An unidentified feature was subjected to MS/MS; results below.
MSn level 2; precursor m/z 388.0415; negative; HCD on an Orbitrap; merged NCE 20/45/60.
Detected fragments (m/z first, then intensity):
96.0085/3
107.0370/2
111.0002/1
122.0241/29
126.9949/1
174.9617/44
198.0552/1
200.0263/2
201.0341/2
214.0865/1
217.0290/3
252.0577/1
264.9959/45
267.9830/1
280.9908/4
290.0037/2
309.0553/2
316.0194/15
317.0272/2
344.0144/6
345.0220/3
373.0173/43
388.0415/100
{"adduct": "[M-H]-", "formula": "C19H16ClNO4S", "smiles": "COc1ccc(Oc2ccc(NS(=O)(=O)c3ccc(Cl)cc3)cc2)cc1"}
